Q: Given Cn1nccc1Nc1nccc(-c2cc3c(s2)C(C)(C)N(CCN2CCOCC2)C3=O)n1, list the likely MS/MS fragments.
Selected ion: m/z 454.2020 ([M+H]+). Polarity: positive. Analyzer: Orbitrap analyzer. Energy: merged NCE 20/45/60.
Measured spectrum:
114.0911:6 280.0781:3 299.0968:4 323.1076:36 324.0925:14 339.1026:10 367.1343:100 454.2020:57
